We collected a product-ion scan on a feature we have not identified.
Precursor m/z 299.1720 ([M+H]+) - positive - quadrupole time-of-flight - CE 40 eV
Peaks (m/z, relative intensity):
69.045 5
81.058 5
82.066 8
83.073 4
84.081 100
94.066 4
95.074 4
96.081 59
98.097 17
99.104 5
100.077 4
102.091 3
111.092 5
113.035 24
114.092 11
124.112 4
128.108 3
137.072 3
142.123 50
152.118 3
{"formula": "C13H22N4O4", "smiles": "Cc1nn(CC(=O)N2CCC(N(C)CCO)C2C)c(=O)o1"}
